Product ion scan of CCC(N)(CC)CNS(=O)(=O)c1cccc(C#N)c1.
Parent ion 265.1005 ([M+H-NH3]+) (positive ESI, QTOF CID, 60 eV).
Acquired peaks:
intense [over 30%] | 75.022	102.034
moderate [5 to 30%] | 74.014	130.039
faint [up to 5%] | 76.015	77.042	115.055	152.064
CCS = 161.9
